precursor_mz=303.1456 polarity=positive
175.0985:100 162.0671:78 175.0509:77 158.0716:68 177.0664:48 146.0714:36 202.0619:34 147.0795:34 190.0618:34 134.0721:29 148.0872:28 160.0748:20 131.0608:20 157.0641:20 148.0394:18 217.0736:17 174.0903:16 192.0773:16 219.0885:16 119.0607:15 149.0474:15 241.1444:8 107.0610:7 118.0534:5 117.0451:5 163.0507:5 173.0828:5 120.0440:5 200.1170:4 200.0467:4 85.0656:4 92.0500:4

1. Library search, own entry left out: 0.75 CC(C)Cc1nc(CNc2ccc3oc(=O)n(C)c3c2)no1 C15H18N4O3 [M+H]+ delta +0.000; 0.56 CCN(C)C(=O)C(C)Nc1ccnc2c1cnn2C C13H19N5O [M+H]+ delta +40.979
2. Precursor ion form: [M+H]+
3. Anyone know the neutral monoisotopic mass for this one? 302.1379
4. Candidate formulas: C15H18N4O3 (+1.4 ppm), C10H21F3N4OS (-1.6 ppm), C10H24FN2O5P (-7.8 ppm), C9H23ClN4O5 (+8.7 ppm); 33 CHNOPSFCl formulas within 10 ppm
5. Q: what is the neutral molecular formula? C15H18N4O3
6. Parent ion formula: C15H19N4O3+
7. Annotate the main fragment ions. 177.0664 C9H9N2O2+, 175.0509 C9H7N2O2+, 148.0394 C8H6NO2+, 134.0721 C7H8N3+, 131.0608 C8H7N2+
8. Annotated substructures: aniline nitrogen; benzene ring
9. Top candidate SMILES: CCCCc1nc(CNc2ccc3oc(=O)n(C)c3c2)no1
10. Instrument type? Bruker timsTOF Pro 2
11. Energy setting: 40 eV
12. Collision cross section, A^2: 176.0
